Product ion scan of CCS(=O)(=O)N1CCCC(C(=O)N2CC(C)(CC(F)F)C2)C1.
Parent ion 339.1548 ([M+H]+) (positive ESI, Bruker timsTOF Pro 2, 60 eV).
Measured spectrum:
# High (above 30% of base peak)
84.082
# Mid (5-30%)
82.067, 83.074, 112.113, 122.029, 136.094
# Low (below 5%)
79.056, 94.048, 110.061, 176.075, 190.104
